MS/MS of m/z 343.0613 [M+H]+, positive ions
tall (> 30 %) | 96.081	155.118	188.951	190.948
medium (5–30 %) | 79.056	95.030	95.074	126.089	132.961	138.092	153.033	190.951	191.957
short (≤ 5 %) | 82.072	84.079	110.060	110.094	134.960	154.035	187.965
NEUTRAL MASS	342.0538
FORMULA	C15H16Cl2N2O3
SMILES	Cc1noc(C)c1C(C)CNC(=O)c1c(O)cc(Cl)cc1Cl
INSTRUMENT	Bruker timsTOF Pro 2
COLLISION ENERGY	40 eV
CCS	175.3
